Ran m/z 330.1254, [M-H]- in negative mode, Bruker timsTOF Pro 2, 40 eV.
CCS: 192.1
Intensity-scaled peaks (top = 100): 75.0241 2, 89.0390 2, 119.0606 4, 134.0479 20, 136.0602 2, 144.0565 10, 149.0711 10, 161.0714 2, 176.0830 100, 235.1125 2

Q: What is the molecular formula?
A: C17H18FN3O3
Q: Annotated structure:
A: COCc1ncc2c(n1)CCN(Cc1ccc(C(=O)O)cc1F)C2
